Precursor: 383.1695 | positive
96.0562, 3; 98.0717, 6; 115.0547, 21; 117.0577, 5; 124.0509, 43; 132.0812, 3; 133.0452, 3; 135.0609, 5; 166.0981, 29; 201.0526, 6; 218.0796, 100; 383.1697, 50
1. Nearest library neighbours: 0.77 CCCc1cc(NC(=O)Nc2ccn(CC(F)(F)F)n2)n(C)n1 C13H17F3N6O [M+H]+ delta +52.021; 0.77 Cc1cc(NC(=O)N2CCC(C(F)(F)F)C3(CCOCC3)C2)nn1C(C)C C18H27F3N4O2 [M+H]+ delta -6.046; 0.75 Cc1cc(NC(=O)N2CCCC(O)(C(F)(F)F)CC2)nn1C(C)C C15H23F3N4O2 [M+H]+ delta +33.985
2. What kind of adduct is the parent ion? [M+H]+
3. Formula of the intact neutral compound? C18H21F3N4O2
4. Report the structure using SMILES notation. c1(C2(NC(=O)Nc3cc(C)n(C(C)C)n3)CC2)cccc(OC(F)(F)F)c1
5. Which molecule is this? 1-[5-methyl-1-(propan-2-yl)-1H-pyrazol-3-yl]-3-{1-[3-(trifluoromethoxy)phenyl]cyclopropyl}urea
6. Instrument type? Bruker timsTOF Pro 2
7. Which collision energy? 20/40/60 eV combined
8. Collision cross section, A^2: 187.4
